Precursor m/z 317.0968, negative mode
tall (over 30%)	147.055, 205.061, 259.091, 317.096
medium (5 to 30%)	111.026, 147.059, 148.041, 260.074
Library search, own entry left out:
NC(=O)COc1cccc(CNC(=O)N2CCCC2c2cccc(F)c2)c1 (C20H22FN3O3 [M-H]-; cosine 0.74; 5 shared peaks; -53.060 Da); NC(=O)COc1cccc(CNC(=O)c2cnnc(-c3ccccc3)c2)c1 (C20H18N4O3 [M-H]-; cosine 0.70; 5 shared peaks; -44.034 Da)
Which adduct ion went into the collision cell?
[M-H]-
Neutral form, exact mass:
318.1038
Proposed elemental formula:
C16H18N2O3S
Proposed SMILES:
CC(C(=O)NCc1cccc(OCC(N)=O)c1)c1cccs1
Instrument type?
Bruker timsTOF Pro 2
Which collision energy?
20/40/60 eV combined
Collision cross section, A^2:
170.6
